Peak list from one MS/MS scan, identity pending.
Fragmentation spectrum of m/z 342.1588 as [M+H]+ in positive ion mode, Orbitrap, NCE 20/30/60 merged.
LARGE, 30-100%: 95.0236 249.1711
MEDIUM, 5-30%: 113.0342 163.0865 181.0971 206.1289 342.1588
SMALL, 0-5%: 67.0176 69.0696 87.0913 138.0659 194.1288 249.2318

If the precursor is [M+H]+, then M = 342.1588 - 1.0073 = 341.1515 Da.
How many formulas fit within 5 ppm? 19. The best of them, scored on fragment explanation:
C14H23N5O3S -1.9 ppm, 100%
C16H24ClN3O3 +2.7 ppm, 100%
C15H24N3O4P +3.2 ppm, 100%
C14H20FN5O4 +4.7 ppm, 100%
The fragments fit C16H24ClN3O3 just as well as C14H23N5O3S, but the true formula is C14H23N5O3S (-1.9 ppm, RDBE 6).
Candidate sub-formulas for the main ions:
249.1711 C13H21N4O+, loss of CH3NO2S
206.1289 C11H16N3O+, loss of C3H8N2O2S
163.0865 C9H11N2O+, loss of C5H13N3O2S
138.0659 C6H8N3O+, loss of C8H16N2O2S
95.0236 C4H3N2O+, loss of C10H21N3O2S
69.0696 C5H9+, loss of C9H15N5O3S
Bond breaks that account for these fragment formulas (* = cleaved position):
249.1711 *N1CCN(C(=O)c2ccn(C3CCCC3)n2)CC1
163.0865 *C(=O)c1ccn(C2CCCC2)n1
95.0236 *C(=O)c1ccn(*)n1
69.0696 *C1CCCC1
Correct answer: CNS(=O)(=O)N1CCN(C(=O)c2ccn(C3CCCC3)n2)CC1 with formula C14H23N5O3S
